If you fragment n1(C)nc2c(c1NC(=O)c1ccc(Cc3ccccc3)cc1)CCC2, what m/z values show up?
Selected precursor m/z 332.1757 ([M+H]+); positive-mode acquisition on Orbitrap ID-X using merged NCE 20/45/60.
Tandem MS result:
139.0865	3
152.0619	19
165.0699	12	C13H9+
166.0776	7	C13H10+
167.0855	10	C13H11+
195.0805	100	C14H11O+
332.1764	86	C21H22N3O+
